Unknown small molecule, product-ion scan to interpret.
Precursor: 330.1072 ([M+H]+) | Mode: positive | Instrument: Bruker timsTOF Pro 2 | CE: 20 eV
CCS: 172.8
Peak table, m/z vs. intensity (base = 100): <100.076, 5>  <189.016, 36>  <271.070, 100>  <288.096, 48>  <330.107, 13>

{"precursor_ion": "C14H15F3N3O3+", "formula": "C14H14F3N3O3", "groups": "amide; benzene ring; trifluoromethyl", "smiles": "CC(=O)NC(C)(C)c1noc(-c2cccc(OC(F)(F)F)c2)n1"}
